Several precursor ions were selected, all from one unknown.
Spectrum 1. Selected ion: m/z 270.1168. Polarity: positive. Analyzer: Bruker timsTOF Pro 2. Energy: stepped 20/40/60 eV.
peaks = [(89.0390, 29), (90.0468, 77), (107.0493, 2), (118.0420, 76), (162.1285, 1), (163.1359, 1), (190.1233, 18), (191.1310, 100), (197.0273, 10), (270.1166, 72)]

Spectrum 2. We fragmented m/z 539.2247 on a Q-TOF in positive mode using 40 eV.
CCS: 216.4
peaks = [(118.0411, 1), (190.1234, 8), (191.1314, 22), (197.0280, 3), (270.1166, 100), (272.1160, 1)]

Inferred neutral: 269.1095 from 270.1168 as [M+H]+; 269.1087 from 539.2247 as [2M+H]+
- what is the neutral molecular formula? C13H19NO3S
- Annotate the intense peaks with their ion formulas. from the [2M+H]+ precursor, 270.1166 C13H20NO3S+; 197.0280 C9H9O3S+; 191.1314 C12H17NO+; 190.1234 C12H16NO+
- SMILES: CCN(CC)C(=O)c1ccc(CS(C)(=O)=O)cc1
